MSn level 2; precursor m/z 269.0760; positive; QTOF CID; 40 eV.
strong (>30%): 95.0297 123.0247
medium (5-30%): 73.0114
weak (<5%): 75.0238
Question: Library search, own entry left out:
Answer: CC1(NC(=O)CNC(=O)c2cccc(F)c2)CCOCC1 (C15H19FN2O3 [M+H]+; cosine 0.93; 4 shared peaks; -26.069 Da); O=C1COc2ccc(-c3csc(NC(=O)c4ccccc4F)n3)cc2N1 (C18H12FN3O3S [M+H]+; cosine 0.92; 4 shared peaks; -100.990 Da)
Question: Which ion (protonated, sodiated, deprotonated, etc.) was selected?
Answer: [M+H]+
Question: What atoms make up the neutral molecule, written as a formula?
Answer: C12H13FN2O2S
Question: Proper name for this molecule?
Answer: 2-[(4-fluorophenyl)formamido]-N-(thietan-3-yl)acetamide
Question: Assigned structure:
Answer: C(NC(=O)c1ccc(F)cc1)C(=O)NC1CSC1
